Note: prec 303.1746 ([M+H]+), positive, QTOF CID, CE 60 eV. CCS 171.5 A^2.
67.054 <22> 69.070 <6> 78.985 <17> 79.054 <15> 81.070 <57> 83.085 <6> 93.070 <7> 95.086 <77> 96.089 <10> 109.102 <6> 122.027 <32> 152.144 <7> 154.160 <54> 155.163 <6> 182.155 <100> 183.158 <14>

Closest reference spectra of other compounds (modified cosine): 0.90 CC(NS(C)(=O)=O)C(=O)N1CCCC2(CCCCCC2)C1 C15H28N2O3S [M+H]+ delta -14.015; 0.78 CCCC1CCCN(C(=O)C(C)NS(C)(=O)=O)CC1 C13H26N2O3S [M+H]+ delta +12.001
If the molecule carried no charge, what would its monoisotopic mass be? 302.1664
Molecular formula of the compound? C14H26N2O3S
What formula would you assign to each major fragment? 182.155 C11H20NO+; 154.160 C10H20N+; 122.027 C3H8NO2S+; 95.086 C7H11+; 81.070 C6H9+; 79.054 C6H7+; 78.985 CH3O2S+; 67.054 C5H7+
What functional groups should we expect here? amide, sulfonamide, pyrrolidine
SMILES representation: CN(CC(=O)N1CCC2(CCCCCC2)C1)S(C)(=O)=O
